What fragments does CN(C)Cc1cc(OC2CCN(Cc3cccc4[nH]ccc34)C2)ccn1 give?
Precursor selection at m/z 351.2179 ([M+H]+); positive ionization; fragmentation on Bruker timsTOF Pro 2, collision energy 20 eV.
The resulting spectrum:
strong (>30%): 130.065 [C9H8N+] 199.123 [C13H15N2+]
medium (5-30%): 153.104 [C8H13N2O+] 351.218 [C21H27N4O+]
weak (<5%): 222.162 [C12H20N3O+]
CCS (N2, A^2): 245.3
